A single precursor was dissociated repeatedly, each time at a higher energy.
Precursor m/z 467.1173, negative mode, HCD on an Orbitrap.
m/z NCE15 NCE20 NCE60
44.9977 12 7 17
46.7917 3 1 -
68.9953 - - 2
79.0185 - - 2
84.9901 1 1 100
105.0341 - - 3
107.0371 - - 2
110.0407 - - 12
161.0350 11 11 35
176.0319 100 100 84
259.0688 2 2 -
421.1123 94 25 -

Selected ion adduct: [M+HCOO]-
Q: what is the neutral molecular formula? C19H17F3N4O4
Structure, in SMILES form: O=C(NCCCn1nc(-c2ccco2)ccc1=O)Nc1ccc(OC(F)(F)F)cc1
